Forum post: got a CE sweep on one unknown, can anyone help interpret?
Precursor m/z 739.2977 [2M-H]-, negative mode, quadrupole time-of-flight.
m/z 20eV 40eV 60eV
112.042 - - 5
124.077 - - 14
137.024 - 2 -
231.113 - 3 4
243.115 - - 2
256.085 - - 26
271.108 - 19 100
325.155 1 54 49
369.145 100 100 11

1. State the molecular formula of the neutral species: C20H22N2O5
2. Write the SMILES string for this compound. Cc1oc(CN(C)C(=O)C2CC(=O)N(Cc3ccccc3)C2)cc1C(=O)O
